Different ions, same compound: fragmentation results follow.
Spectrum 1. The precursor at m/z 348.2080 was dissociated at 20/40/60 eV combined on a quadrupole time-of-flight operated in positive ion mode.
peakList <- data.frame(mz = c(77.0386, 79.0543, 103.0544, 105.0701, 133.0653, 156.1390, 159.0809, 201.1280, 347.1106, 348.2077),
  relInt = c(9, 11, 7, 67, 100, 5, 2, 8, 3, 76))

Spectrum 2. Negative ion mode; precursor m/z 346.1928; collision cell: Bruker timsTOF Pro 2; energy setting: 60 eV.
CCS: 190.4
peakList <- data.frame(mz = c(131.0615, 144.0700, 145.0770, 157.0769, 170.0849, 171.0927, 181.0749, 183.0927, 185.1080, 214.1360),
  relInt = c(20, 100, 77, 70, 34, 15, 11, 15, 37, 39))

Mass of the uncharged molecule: 347.2007 from 348.2080 as [M+H]+; 347.2001 from 346.1928 as [M-H]-.
- State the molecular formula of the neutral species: C22H25N3O
- Assign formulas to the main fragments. from the [M+H]+ precursor, 201.1280 C14H17O+, 133.0653 C9H9O+, 105.0701 C8H9+, 103.0544 C8H7+, 77.0386 C6H5+
- What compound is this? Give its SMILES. C1CCN(C(=O)c2c(C)cccc2C)CC1c1nc2cc(C)ccc2[nH]1
